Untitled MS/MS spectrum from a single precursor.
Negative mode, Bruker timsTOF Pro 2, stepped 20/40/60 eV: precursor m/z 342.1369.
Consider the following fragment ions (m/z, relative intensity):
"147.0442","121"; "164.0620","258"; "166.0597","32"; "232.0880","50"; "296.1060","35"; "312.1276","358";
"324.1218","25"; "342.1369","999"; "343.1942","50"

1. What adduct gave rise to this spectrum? [M-H]-
2. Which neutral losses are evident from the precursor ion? CH2O (formaldehyde) to 312.1276
3. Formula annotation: C17H18FN5O2
4. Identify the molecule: (2R,3R)-N-[(5-fluoro-1H-1,3-benzodiazol-2-yl)methyl]-2-(1-methyl-1H-imidazol-2-yl)oxolane-3-carboxamide
5. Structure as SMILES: Cn1ccnc1C1OCCC1C(=O)NCc1nc2cc(F)ccc2[nH]1
